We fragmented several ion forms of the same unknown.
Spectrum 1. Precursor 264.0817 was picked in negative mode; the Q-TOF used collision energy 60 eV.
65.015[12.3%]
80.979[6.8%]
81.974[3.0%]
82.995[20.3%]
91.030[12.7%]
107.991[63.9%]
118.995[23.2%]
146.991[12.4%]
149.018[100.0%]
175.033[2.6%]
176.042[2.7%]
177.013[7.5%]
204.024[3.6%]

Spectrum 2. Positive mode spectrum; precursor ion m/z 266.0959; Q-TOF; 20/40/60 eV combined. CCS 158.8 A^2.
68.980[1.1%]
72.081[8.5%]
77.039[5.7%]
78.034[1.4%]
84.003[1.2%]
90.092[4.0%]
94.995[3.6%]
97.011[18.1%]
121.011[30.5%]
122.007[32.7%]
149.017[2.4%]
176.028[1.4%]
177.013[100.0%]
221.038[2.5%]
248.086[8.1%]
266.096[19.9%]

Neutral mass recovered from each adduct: 265.0890 from 264.0817 as [M-H]-; 265.0886 from 266.0959 as [M+H]+.
formula: C12H15N3O2S
fragments: from the [M+H]+ precursor, 248.086 C12H14N3OS+, 177.013 C8H5N2OS+, 90.092 C4H12NO+, 72.081 C4H10N+
smiles: CCN(CCO)C(=O)c1cc(-c2cccs2)n[nH]1
